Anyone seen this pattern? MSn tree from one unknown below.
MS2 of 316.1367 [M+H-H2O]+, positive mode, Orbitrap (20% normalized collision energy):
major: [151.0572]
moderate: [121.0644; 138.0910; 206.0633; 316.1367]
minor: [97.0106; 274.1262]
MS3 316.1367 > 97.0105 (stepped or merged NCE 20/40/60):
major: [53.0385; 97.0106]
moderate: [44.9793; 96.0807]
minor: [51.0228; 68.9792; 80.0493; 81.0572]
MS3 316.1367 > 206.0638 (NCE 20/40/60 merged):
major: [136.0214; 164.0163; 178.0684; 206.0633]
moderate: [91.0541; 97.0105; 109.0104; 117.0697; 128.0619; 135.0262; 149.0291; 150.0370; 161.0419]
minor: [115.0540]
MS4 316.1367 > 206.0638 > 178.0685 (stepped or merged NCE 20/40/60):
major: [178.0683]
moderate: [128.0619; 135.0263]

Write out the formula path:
C18H22NO2S+ -(C13H17NO2)-> C5H5S+
C18H22NO2S+ -(C7H10O)-> C11H12NOS+ -(CO)-> C10H12NS+
What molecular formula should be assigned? C18H23NO3S
Any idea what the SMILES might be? Cc1cc(C(O)CNC(=O)C2(c3cccs3)CCCC2)c(C)o1
